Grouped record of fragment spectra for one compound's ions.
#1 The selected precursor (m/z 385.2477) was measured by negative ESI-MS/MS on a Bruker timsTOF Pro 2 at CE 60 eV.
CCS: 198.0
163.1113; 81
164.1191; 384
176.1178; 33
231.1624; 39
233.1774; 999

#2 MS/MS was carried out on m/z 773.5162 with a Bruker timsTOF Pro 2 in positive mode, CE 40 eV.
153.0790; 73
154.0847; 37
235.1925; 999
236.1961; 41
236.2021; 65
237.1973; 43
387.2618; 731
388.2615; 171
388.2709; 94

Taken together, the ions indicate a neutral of 386.2550 from 385.2477 as [M-H]-; 386.2545 from 773.5162 as [2M+H]+.
{"formula": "C19H30N8O", "fragments": "from the [M-H]- precursor, 233.1774 C13H21N4-; 231.1624 C13H19N4-; 176.1178 C10H14N3-; 164.1191 C9H14N3-", "smiles": "C1CCC(c2n[nH]c(C3CCCCC3)n2)CN1C(=O)NC(C)c1nncn1C", "name": "3-(5-cyclohexyl-1H-1,2,4-triazol-3-yl)-N-[1-(4-methyl-4H-1,2,4-triazol-3-yl)ethyl]piperidine-1-carboxamide"}
